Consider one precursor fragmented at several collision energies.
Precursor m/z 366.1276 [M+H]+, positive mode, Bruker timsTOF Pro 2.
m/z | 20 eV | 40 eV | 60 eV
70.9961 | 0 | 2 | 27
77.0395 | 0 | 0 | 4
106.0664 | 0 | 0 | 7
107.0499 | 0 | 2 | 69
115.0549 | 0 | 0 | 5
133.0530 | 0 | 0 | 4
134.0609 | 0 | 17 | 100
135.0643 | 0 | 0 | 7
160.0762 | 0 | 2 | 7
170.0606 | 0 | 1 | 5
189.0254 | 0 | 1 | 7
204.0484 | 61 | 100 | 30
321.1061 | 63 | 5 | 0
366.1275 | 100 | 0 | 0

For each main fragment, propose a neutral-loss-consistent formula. 321.1061 C19H17N2OS+; 204.0484 C11H10NOS+; 107.0499 C7H7O+. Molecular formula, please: C20H19N3O2S. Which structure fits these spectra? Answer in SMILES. COc1ccccc1-c1nc(CN2c3ccccc3CC2C(N)=O)cs1.
